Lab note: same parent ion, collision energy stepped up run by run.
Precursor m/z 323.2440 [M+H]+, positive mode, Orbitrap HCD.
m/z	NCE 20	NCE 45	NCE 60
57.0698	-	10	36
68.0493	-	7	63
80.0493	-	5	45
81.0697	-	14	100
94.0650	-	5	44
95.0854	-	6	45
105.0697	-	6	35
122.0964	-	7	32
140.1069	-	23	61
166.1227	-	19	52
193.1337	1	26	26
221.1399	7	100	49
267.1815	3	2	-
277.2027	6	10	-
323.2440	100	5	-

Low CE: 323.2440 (C17H31N4O2+) most intense. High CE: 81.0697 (C6H9+) most intense.
Top-ranked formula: C17H30N4O2. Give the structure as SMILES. CCOCc1nnc(N2CCC(C3CCOC3)C2)n1CC(C)C.
